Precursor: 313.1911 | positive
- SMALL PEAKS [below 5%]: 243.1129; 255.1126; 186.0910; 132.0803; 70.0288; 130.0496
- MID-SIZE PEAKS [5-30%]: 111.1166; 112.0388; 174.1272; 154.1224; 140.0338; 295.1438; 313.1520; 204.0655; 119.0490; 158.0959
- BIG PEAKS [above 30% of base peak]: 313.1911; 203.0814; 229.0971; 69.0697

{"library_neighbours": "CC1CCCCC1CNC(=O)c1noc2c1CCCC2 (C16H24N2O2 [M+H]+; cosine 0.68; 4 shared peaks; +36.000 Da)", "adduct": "[M+H]+", "neutral_mass": "312.1838", "formula": "C19H24N2O2", "groups": "amide; benzene ring; piperidine", "smiles": "Cc1ccc(-c2cc(C(=O)N3C(C)CC(C)CC3C)no2)cc1", "instrument": "Orbitrap ID-X", "collision_energy": "NCE 20"}
